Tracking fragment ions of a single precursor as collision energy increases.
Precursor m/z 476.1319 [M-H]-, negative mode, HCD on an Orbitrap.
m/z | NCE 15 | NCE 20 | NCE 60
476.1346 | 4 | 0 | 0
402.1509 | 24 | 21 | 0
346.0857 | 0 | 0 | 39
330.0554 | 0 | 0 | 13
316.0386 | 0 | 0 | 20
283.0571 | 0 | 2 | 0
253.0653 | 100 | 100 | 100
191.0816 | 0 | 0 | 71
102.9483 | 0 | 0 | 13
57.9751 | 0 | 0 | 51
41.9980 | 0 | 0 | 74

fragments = 253.0653 C11H13N2O3S-; 57.9751 CNS-; 41.9980 CNO-
formula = C22H27N3O5S2
smiles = CCCCN1C(SCC(=O)NCc2cccc(OC)c2OC)=NS(=O)(=O)c2ccccc21
